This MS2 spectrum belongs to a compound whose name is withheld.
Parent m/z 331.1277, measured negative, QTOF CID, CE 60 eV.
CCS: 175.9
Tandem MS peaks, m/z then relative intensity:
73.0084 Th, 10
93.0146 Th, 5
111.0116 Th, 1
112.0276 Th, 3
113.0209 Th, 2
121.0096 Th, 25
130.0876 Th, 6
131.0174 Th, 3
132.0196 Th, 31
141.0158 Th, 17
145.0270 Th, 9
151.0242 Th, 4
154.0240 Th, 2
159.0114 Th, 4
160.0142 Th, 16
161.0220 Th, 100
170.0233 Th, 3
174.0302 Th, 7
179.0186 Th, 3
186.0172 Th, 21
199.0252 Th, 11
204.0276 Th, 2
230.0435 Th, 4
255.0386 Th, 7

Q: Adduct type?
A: [M-H]-
Q: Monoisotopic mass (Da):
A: 332.1348
Q: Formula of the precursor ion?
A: C15H18F3N2O3-
Q: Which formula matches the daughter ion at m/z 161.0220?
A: C7H4F3O-
Q: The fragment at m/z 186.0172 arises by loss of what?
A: C7H15NO2
Q: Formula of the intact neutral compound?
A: C15H19F3N2O3
Q: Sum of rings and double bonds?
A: 6
Q: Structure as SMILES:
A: CNC(=O)C(CC(C)C)NC(=O)c1ccc(C(F)(F)F)cc1O
